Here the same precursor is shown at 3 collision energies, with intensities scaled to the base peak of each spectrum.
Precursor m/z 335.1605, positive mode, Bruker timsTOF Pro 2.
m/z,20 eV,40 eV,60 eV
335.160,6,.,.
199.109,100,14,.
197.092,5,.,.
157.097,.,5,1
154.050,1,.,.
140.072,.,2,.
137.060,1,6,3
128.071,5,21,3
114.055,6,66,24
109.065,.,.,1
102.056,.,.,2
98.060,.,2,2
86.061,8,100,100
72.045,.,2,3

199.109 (C9H15N2O3+) dominates at low energy and 86.061 (C4H8NO+) at high energy.
1. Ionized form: [M+H]+
2. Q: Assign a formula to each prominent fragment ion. 199.109 C9H15N2O3+; 128.071 C6H10NO2+; 114.055 C5H8NO2+; 86.061 C4H8NO+
3. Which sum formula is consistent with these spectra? C17H22N2O5
4. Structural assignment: COc1ccc2c(c1)OCCN(C(=O)C1CN(C(C)=O)CCO1)C2
